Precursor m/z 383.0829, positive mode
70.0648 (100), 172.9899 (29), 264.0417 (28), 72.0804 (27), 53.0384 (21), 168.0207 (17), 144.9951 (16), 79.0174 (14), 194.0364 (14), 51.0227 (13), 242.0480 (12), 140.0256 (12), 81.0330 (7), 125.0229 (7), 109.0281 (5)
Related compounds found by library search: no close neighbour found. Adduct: [M+H]+. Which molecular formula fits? C17H19ClN2O4S. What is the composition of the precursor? C17H20ClN2O4S+. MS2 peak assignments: 168.0207 C8H7ClNO+; 144.9951 C5H5O3S+; 72.0804 C4H10N+; 70.0648 C4H8N+; 53.0384 C4H5+. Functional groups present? amide; sulfonamide; benzene ring; pyrrolidine; furan; aryl chloride. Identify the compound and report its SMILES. Cc1ccc(Cl)cc1NC(=O)c1cc(S(=O)(=O)N2CCCC2)c(C)o1. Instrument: Orbitrap ID-X. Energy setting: NCE 45%.
